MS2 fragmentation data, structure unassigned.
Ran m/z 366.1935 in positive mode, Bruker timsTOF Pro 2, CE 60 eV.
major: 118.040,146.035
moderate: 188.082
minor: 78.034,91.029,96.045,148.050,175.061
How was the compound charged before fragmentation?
[M+H]+
Which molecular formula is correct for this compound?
C20H23N5O2
Give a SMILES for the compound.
CC(C)n1ncc2cc(C(=O)N3CCC(Oc4ccccn4)CC3)cnc21
